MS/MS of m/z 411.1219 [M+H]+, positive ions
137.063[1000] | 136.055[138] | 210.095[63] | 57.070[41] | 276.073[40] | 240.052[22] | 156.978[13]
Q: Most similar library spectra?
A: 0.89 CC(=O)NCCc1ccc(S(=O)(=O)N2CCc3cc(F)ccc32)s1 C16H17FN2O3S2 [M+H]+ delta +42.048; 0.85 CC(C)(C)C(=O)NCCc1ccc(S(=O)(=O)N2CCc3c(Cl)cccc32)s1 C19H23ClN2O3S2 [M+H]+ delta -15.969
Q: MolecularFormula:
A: C19H23FN2O3S2
Q: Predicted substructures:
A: amide; aniline nitrogen; sulfonamide; benzene ring; thiophene; aryl fluoride
Q: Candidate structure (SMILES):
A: CC(C)(C)C(=O)NCCc1ccc(S(=O)(=O)N2CCc3cc(F)ccc32)s1
Q: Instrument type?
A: Orbitrap ID-X
Q: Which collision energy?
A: 20% (normalized)
